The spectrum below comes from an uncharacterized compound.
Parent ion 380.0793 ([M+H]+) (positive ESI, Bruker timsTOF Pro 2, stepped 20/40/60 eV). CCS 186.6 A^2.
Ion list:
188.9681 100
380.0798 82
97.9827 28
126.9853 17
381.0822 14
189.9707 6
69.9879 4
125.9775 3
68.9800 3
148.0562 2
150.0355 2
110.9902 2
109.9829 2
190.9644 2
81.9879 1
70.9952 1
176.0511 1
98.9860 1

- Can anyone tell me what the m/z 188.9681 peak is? C6H5O3S2+
- Loss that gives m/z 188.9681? C12H14FN
- What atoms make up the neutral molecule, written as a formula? C18H18FNO3S2
- Detected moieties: amide; benzene ring; thiophene; aryl fluoride
- Please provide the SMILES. CS(=O)(=O)c1ccc(C(=O)N2CC3(CCCC3)c3cccc(F)c32)s1
